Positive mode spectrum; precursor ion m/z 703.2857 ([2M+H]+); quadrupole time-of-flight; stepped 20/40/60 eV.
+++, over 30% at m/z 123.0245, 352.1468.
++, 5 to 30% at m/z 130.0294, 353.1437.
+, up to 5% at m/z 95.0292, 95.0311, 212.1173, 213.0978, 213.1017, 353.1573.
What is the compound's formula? C20H18FN3O2. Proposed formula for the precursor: C40H37F2N6O4+. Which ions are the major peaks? 213.1017 C13H13N2O+; 212.1173 C13H14N3+; 123.0245 C7H4FO+. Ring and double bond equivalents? 13. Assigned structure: N#Cc1cccc(C(=O)N2CCC(NC(=O)c3ccc(F)cc3)CC2)c1.
